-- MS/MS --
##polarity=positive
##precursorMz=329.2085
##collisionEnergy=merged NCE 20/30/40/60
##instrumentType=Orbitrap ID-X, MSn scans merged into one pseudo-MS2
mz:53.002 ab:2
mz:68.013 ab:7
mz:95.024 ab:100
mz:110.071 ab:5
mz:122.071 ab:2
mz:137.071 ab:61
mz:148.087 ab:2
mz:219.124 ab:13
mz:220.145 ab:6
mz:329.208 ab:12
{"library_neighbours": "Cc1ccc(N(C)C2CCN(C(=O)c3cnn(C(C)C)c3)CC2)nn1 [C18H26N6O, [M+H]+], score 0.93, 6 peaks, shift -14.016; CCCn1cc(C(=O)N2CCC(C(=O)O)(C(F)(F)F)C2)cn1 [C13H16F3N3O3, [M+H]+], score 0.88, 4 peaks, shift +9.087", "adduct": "[M+H]+", "neutral_mass": "328.2012", "formula": "C17H24N6O", "name": "N-methyl-N-{1-[1-(propan-2-yl)-1H-pyrazole-4-carbonyl]piperidin-4-yl}pyridazin-3-amine", "smiles": "CC(C)n1cc(C(=O)N2CCC(N(C)c3cccnn3)CC2)cn1"}
